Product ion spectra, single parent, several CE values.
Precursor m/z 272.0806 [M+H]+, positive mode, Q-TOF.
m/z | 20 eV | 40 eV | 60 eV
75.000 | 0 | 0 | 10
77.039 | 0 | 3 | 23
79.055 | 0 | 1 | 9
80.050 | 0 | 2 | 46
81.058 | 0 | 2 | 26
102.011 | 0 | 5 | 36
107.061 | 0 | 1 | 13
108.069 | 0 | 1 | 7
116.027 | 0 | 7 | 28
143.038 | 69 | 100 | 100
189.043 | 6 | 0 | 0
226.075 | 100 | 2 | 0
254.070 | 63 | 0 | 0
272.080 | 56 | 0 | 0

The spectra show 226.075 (C10H13ClN3O+) as the strongest signal at low energy, with 143.038 (C6H8ClN2+) taking its place at high energy.
FRAGMENTS: 254.070 C11H13ClN3O2+, 226.075 C10H13ClN3O+, 143.038 C6H8ClN2+, 107.061 C6H7N2+, 81.058 C5H7N+, 80.050 C5H6N+
FORMULA: C11H14ClN3O3
SMILES: Cc1nn(CC(=O)NC2(C(=O)O)CC2)c(C)c1Cl
